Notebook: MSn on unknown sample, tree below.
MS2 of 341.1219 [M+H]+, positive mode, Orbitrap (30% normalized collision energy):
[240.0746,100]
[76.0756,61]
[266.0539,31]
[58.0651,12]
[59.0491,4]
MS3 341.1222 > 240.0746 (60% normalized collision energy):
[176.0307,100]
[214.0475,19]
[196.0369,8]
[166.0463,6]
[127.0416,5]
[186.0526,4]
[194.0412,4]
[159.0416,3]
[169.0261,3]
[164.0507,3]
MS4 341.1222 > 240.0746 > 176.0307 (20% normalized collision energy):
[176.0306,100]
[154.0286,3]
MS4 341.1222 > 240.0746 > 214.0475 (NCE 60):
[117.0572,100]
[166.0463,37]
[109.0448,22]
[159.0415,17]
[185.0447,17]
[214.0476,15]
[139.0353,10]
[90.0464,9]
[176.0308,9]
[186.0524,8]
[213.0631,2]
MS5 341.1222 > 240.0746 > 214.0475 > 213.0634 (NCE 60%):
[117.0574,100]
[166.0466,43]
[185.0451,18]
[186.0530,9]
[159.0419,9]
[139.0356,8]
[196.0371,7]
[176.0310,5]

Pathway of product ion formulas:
C15H16F3N4O2+ -(C4H7NO2)-> C11H9F3N3+
1. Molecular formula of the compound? C15H15F3N4O2
2. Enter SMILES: c1(NC(=O)NC(C)CO)cnc(-c2cccc(C(F)(F)F)c2)cn1
